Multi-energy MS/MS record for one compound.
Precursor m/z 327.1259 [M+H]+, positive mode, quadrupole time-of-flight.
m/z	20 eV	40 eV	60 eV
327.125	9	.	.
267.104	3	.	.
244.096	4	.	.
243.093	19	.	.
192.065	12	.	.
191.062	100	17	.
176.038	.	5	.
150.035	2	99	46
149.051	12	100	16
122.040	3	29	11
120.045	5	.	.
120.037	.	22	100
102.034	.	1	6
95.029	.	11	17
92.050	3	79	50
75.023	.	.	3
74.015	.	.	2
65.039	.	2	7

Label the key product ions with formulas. 243.093 C14H12FN2O+, 191.062 C10H8FN2O+, 150.035 C8H5FNO+, 149.051 C8H6FN2+, 122.040 C7H5FN+, 95.029 C6H4F+, 92.050 C6H6N+. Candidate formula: C17H15FN4O2. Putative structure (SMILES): Cc1cccc(C(=O)NC(c2noc(C)n2)c2ccccc2F)n1.
